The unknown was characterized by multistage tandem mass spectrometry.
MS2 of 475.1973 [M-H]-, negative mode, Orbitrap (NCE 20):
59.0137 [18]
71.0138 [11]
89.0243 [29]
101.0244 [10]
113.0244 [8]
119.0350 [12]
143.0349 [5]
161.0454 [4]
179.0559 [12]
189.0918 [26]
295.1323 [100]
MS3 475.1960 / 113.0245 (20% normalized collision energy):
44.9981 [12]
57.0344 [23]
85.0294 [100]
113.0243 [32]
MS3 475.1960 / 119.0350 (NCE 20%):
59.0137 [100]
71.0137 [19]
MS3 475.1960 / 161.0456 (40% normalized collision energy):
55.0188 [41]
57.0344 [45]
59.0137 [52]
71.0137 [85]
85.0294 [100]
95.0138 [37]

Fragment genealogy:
C25H31O9-, minus C20H26O6 gives C5H5O3-
C25H31O9-, minus C21H24O5 gives C4H7O4-
C25H31O9-, minus C19H22O4 gives C6H9O5-
formula	C25H32O9
np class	Shikimates and Phenylpropanoids; Diarylheptanoids; Linear diarylheptanoids
smiles	C1(O)C(CO)OC(OC(CCc2ccc(O)cc2)CC(=O)CCc2ccc(O)cc2)C(O)C1O
name	1,7-bis(4-hydroxyphenyl)-5-[(2R,3R,4S,5S,6R)-3,4,5-trihydroxy-6-(hydroxymethyl)oxan-2-yl]oxyheptan-3-one
